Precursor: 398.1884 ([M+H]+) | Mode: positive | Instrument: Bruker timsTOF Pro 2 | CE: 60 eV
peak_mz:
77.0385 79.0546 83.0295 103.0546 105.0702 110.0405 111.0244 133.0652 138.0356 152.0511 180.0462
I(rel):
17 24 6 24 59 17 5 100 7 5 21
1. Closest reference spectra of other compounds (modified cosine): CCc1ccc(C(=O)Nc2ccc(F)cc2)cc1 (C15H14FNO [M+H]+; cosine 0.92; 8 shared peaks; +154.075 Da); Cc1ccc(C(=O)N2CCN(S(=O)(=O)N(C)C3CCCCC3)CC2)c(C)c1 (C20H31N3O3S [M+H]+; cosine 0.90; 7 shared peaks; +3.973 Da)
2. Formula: C22H24FN3O3
3. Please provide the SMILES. c1(C(=O)N2CCN(C(=O)c3ccc(CC)cc3)CC2)cc(NC(C)=O)ccc1F
4. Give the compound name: N-{3-[4-(4-ethylbenzoyl)piperazine-1-carbonyl]-4-fluorophenyl}acetamide
